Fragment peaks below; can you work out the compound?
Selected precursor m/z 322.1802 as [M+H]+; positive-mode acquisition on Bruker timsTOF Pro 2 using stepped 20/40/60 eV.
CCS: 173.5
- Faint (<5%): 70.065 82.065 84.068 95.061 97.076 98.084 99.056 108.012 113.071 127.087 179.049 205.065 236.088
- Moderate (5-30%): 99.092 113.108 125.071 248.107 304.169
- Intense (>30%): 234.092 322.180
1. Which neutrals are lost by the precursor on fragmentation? H2O (water) to 304.169
2. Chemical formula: C13H27N3O4S
3. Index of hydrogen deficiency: 2
4. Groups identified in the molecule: amide, alcohol, tertiary amine, sulfonamide, piperazine
5. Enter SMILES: CC(C)(C)C(O)CN1CCN(C(=O)CNS(C)(=O)=O)CC1
